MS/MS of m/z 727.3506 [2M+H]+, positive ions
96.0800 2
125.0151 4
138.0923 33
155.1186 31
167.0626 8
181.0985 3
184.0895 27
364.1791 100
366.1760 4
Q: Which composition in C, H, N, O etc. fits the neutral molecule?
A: C19H26ClN3O2
Q: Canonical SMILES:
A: Cc1noc(C)c1CC(C)NC(=O)NCC(C)(C)c1cccc(Cl)c1
Q: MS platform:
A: Bruker timsTOF Pro 2
Q: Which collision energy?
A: 20/40/60 eV combined
Q: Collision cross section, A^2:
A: 257.7
